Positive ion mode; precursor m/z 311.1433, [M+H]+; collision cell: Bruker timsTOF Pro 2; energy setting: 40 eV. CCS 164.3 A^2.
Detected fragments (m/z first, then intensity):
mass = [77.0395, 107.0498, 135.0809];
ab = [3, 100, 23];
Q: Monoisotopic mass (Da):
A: 310.1351
Q: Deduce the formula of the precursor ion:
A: C15H23N2O3S+
Q: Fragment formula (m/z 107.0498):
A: C7H7O+
Q: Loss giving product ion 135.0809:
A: C6H12N2O2S
Q: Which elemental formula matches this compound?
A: C15H22N2O3S
Q: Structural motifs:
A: sulfonamide, benzene ring, piperidine, pyrrolidine
Q: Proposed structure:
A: CCOc1ccc(CNS(=O)(=O)N2CC3CCC2C3)cc1
